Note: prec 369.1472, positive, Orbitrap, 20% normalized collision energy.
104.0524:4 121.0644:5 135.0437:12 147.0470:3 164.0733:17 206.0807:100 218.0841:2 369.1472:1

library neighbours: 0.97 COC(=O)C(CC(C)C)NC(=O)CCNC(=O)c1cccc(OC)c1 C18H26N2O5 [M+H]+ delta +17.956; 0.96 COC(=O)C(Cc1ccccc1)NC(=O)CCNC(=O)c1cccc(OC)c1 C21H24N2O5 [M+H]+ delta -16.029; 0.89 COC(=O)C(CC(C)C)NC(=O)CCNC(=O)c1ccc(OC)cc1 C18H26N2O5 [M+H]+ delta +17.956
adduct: [M+H]+
formula: C17H24N2O5S
fragments: 206.0807 C11H12NO3+, 164.0733 C6H14NO2S+, 135.0437 C8H7O2+, 104.0524 C4H10NS+
diagnostic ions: 135.0437 = methylenedioxybenzyl or methoxybenzoyl
name: methyl N-((3-methoxyphenyl)carbonyl)-beta-alanylmethioninate
smiles: C(CC(NC(=O)CCNC(=O)c1cccc(OC)c1)C(=O)OC)SC
